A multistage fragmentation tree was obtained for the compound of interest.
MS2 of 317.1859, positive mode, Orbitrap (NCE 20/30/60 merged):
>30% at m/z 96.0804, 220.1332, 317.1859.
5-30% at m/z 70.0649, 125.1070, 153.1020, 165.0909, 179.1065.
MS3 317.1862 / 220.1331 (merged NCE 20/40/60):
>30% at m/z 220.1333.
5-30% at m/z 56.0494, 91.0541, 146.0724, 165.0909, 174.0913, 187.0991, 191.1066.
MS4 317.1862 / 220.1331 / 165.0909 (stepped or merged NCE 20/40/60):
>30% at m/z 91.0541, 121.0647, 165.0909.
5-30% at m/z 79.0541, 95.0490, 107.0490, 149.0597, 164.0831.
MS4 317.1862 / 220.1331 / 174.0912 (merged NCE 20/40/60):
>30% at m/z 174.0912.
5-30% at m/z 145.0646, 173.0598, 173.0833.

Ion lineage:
C18H25N2O3+, minus C5H7NO gives C13H18NO2+, minus C3H5N gives C10H13O2+
C18H25N2O3+, minus C5H7NO gives C13H18NO2+, minus C2H6O gives C11H12NO+
1. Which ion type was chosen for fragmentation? [M+H]+
2. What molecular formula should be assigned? C18H24N2O3
3. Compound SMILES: COc1cc2c(cc1OC)CN(C1CCN(C3CC3)C1=O)CC2
